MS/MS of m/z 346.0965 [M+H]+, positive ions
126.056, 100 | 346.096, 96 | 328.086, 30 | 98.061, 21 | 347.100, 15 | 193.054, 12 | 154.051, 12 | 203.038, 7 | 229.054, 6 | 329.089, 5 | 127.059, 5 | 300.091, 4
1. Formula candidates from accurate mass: C12H19ClF3N3OS (+0.8 ppm), C17H16ClN3O3 (+3.5 ppm), C11H17ClN7O2P (+6.5 ppm), C9H21FN5O2PS2 (+9.8 ppm); 85 CHNOPSFCl formulas within 10 ppm
2. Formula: C17H16ClN3O3
3. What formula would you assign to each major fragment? 328.086 C17H15ClN3O2+, 193.054 C10H10ClN2+, 154.051 C7H8NO3+, 126.056 C6H8NO2+, 98.061 C5H8NO+
4. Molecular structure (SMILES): Cc1cnc2c(NC(=O)C(C)N3C(=O)CCC3=O)cccc2c1Cl
5. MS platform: Bruker timsTOF Pro 2
6. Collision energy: stepped 20/40/60 eV
7. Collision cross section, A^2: 177.4
